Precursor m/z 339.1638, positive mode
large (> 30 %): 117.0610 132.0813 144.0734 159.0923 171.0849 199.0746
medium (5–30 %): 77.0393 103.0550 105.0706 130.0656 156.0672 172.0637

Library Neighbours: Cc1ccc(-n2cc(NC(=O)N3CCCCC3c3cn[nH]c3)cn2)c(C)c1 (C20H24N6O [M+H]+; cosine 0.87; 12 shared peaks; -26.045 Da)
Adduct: [M+H]+
Neutral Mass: 338.1554
Formula: C16H20F2N4O2
Fragments: 156.0672 C10H8N2+
Smiles: Cc1ccc(-n2cc(NC(=O)N(CCO)CC(F)F)cn2)c(C)c1
Instrument: Bruker timsTOF Pro 2
Collision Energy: 60 eV
Ccs: 184.6
